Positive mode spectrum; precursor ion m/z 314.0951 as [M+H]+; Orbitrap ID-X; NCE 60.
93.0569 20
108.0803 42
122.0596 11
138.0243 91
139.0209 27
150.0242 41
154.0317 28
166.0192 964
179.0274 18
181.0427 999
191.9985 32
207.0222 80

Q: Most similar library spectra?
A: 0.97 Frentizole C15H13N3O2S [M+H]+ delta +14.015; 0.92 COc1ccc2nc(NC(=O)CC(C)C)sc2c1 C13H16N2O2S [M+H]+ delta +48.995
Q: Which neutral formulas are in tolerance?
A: C16H15N3O2S (-2.2 ppm), C9H18ClFN5O2P (+2.4 ppm), C14H9F2N7 (-3.0 ppm); 27 CHNOPSFCl formulas within 5 ppm
Q: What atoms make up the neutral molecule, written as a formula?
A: C16H15N3O2S
Q: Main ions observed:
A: 181.0427 C8H9N2OS+, 166.0192 C7H6N2OS+, 138.0243 C6H6N2S+
Q: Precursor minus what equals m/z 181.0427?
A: C8H7NO
Q: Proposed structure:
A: COc1ccc2nc(NC(=O)Nc3cccc(C)c3)sc2c1
